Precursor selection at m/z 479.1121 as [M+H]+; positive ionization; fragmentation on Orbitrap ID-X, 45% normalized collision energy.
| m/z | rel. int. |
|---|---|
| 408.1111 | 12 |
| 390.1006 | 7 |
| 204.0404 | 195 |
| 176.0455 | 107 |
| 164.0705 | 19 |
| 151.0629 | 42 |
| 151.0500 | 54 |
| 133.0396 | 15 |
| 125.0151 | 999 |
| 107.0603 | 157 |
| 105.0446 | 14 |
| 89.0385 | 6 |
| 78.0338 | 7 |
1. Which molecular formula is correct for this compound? C24H19ClN4O5
2. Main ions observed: 204.0404 C9H6N3O3+; 176.0455 C8H6N3O2+; 125.0151 C7H6Cl+
3. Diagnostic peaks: 125.0151 = chlorobenzyl
4. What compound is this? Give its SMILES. O=C(Cn1c(=O)n(Cc2ccc(Cl)cc2)c(=O)c2ncccc21)Nc1ccc2c(c1)OCCO2
